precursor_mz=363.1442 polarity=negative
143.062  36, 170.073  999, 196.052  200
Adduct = [M-H]-
Formula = C18H19F3N4O
Fragments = 196.052 C11H6N3O-
Smiles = CC1(C)C(C(F)(F)F)CCN1C(=O)Nc1cnc(-c2ccccc2)nc1
Instrument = Bruker timsTOF Pro 2
Collision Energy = 40 eV
Ccs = 186.2
